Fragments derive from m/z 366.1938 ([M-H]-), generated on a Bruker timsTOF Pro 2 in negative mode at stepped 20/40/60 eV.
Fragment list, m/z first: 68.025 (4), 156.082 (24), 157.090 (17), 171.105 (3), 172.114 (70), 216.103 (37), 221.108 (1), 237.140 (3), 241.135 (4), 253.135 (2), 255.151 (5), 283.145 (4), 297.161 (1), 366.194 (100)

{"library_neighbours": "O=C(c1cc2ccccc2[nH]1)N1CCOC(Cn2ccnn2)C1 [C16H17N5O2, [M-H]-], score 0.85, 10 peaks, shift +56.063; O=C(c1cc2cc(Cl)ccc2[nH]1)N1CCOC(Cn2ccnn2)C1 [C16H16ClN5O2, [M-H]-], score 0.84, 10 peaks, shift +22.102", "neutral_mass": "367.2008", "formula": "C20H25N5O2", "smiles": "O=C(c1cc2ccc(C(C)(C)C)cc2[nH]1)N1CCOC(Cn2ccnn2)C1"}
